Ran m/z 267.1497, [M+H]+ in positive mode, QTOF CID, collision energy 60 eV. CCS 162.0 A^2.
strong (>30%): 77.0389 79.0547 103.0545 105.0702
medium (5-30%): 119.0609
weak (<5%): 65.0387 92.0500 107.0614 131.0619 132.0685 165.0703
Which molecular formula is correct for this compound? C17H18N2O
Proposed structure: Cc1cccc(CN2CCC(=O)Nc3ccccc32)c1
Compound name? 5-[(3-methylphenyl)methyl]-2,3,4,5-tetrahydro-1H-1,5-benzodiazepin-2-one
